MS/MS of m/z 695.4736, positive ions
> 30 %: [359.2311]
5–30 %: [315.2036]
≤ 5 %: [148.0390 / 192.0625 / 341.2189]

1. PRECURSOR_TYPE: [2M+Na]+
2. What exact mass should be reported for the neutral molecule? 336.2413
3. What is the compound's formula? C19H32N2O3
4. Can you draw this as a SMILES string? CC(O)C(NC(=O)C1CC1)C(=O)N1CCCC2(CCCCCC2)C1
5. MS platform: Bruker timsTOF Pro 2
6. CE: 60 eV
7. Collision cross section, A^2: 262.4
